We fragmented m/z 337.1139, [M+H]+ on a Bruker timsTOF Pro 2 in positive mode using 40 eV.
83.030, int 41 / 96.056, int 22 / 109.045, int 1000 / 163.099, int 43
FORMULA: C15H17FN4O2S
GROUPS: sulfonamide; benzene ring; piperazine; pyrimidine; aryl fluoride
SMILES: O=S(=O)(Cc1ccc(F)cc1)N1CCN(c2ncccn2)CC1
NAME: 2-{4-[(4-fluorophenyl)methanesulfonyl]piperazin-1-yl}pyrimidine
